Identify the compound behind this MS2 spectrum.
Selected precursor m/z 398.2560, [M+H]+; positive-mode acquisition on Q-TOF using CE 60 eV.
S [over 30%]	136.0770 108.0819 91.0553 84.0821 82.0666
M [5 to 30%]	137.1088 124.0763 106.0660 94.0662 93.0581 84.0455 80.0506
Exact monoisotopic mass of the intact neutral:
397.2478
Calculated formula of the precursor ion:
C22H32N5O2+
Annotate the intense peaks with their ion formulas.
136.0770 C8H10NO+; 108.0819 C7H10N+; 91.0553 C7H7+
Interpret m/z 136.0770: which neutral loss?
C14H22N4O
Formula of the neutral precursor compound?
C22H31N5O2
Degrees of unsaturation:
10
Suggested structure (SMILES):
Cc1c(C(=O)N2CCC(OCCCc3ccccc3)C2)nnn1C1CCNCC1
What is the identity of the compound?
4-{5-methyl-4-[3-(3-phenylpropoxy)pyrrolidine-1-carbonyl]-1H-1,2,3-triazol-1-yl}piperidine
